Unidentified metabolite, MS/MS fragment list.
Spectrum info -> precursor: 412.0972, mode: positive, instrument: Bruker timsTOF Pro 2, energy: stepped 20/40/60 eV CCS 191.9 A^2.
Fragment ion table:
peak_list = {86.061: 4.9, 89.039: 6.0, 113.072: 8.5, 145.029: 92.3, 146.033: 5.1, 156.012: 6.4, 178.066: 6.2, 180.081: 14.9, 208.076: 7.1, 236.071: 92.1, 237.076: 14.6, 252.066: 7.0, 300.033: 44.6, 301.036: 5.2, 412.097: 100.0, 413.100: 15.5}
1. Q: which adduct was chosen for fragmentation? [M+H]+
2. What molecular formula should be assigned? C20H17N3O5S
3. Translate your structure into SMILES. Cc1noc(NS(=O)(=O)c2ccc(NC(=O)c3cc4ccccc4o3)cc2)c1C
